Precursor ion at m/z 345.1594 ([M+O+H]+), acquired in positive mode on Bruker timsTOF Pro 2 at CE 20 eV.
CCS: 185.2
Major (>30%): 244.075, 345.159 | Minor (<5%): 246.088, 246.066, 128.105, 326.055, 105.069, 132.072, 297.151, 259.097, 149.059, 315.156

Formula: C14H24N4O3S
Smiles: CNS(=O)(=O)c1ccc(NCC(O)CN2CCCCC2)nc1
